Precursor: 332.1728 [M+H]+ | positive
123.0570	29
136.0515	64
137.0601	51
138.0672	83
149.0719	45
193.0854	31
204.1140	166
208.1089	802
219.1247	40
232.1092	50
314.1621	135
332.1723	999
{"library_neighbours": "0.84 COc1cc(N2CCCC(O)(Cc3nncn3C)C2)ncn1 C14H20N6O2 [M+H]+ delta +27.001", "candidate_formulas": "C10H27Cl2N7O (+0.3 ppm), C8H23ClFN9O2 (+2.4 ppm), C16H21N5O3 (+3.3 ppm), C12H25F3N3O2P (+5.7 ppm), C13H25N5O3S (-6.9 ppm); 35 CHNOPSFCl formulas within 10 ppm", "formula": "C16H21N5O3", "fragments": "314.1621 C16H20N5O2+, 208.1089 C10H14N3O2+, 204.1140 C11H14N3O+, 138.0672 C6H8N3O+, 136.0515 C6H6N3O+", "groups": "alcohol, methoxy, piperidine, pyrimidine", "smiles": "COc1cc(N2CCCC(O)(Cc3nc(C4CC4)no3)C2)ncn1", "instrument": "Bruker timsTOF Pro 2", "collision_energy": "stepped 20/40/60 eV", "ccs": "176.2"}
